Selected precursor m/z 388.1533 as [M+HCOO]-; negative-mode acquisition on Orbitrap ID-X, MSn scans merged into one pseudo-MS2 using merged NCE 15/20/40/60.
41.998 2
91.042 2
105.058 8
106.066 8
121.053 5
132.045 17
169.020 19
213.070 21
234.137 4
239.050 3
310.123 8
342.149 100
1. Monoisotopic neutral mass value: 343.1566
2. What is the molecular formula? C15H25N3O4S
3. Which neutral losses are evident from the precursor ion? CH2O2 (formic acid from the adduct) to 342.149
4. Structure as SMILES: COCCCN(C)C(=O)Nc1ccc(S(=O)(=O)N(C)C)c(C)c1
